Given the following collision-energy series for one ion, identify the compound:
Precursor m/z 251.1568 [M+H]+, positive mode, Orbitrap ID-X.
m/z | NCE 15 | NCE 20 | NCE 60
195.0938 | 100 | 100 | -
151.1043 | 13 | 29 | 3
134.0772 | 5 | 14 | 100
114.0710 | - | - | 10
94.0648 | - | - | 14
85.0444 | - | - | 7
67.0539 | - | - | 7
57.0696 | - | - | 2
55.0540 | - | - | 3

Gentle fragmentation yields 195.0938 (C7H13F2N2O2+) as the main ion, while stronger fragmentation makes 134.0772 (C6H10F2N+) the main ion.
{"formula": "C11H20F2N2O2", "smiles": "CC(C)(C)OC(=O)NCC1CCC(F)(F)CN1"}
